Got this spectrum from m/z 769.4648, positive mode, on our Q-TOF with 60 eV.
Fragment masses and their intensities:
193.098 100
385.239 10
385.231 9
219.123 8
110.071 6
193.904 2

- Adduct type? [2M+H]+
- Neutral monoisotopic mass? 384.2274
- Can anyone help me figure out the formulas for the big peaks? 219.123 C11H15N4O+; 193.098 C10H13N2O2+; 110.071 C5H8N3+
- Elemental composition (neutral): C20H28N6O2
- Structure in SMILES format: Cc1c(C(=O)N2CCC(N(C)c3cccnn3)CC2)cnn1C1CCOCC1
